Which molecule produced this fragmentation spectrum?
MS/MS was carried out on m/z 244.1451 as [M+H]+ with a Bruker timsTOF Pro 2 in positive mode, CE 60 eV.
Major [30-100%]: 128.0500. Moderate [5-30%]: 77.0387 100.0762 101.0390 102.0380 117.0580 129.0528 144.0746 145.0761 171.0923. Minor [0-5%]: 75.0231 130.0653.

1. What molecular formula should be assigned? C14H17N3O
2. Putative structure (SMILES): c1cccc2nc(NCCNC(=O)CC)ccc12
